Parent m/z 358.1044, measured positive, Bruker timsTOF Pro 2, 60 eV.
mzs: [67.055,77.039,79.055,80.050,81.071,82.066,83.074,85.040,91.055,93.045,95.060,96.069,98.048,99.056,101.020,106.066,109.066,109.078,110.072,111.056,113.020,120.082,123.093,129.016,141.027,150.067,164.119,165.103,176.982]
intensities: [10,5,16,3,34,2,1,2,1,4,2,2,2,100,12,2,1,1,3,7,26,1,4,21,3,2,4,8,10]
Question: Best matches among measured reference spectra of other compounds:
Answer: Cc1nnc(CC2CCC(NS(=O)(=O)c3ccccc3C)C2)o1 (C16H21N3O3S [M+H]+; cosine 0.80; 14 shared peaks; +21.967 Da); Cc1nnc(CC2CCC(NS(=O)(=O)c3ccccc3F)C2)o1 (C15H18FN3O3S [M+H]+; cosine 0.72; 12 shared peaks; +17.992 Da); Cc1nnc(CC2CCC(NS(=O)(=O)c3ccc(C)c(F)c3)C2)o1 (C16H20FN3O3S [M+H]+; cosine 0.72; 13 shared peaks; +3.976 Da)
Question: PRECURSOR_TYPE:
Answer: [M+H]+
Question: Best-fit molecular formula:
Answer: C15H17F2N3O3S
Question: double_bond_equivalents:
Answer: 8
Question: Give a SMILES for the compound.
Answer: Cc1nnc(CC2CCC(NS(=O)(=O)c3ccc(F)cc3F)C2)o1
Question: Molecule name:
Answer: 2,4-difluoro-N-[(1S,3R)-3-[(5-methyl-1,3,4-oxadiazol-2-yl)methyl]cyclopentyl]benzene-1-sulfonamide
